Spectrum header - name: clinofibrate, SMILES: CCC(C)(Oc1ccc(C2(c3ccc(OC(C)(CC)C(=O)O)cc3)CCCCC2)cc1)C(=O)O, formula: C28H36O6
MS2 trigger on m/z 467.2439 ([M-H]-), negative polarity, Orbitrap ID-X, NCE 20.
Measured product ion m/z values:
intense [>30%]: 467.243 [C28H35O6-] 367.190 [C23H27O4-] 267.138 [C18H19O2-] 99.045 [C5H7O2-].
